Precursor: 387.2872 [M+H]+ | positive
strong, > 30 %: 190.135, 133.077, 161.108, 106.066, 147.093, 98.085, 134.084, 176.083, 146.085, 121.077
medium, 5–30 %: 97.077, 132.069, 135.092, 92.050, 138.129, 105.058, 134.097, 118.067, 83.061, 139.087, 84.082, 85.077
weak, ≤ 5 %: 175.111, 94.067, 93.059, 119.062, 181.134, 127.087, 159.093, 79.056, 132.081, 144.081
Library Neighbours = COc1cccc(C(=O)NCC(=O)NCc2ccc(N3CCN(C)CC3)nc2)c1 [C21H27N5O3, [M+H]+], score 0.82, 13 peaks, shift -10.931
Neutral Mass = 386.2794
Candidate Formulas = C23H37F3O (+0.7 ppm), C21H34N6O (+1.3 ppm), C20H39ClN4O (-3.4 ppm), C22H39FO4 (-8.6 ppm); 19 CHNOPSFCl formulas within 10 ppm
Formula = C21H34N6O
Precursor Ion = C21H35N6O+
Fragments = 190.135 C11H16N3+, 161.108 C10H13N2+, 133.077 C8H9N2+
Smiles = CN1CCN(c2ccc(CNC(=O)NC3CCN(CC4CC4)CC3)cn2)CC1
Instrument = Bruker timsTOF Pro 2
Collision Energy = 60 eV
Ccs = 203.8
